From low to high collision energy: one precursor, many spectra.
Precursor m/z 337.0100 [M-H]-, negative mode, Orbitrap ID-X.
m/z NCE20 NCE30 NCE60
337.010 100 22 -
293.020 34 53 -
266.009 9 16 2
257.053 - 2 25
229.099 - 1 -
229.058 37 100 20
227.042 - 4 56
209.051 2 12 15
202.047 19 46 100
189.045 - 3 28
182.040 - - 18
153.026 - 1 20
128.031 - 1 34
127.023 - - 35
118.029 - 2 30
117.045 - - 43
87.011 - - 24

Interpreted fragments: 293.020 C13H7F2N2O2S-, 266.009 C12H6F2NO2S-, 128.031 C6H4F2N-. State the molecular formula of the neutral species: C14H8F2N2O4S. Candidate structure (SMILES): c1c(F)c(F)cc(C(=O)O)c1NS(=O)(=O)c1ccccc1C#N.
